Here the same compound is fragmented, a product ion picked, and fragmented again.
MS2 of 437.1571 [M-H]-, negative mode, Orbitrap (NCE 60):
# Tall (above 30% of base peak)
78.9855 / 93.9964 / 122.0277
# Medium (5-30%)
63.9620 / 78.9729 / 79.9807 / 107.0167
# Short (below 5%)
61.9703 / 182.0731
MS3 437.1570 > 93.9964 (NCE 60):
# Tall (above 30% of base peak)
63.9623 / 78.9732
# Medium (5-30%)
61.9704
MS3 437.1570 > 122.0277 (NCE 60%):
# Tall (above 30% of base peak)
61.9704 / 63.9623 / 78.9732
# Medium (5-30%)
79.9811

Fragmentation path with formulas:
C21H29N2O4S2- -(C20H25NO2S)-> CH4NO2S-
C21H29N2O4S2- -(C18H21NO2S)-> C3H8NO2S-
- Which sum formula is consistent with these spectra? C21H30N2O4S2
- SMILES: CC(CNS(=O)(=O)C(C)C)c1ccc(-c2ccc(CCNS(C)(=O)=O)cc2)cc1
- Common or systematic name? Mibampator
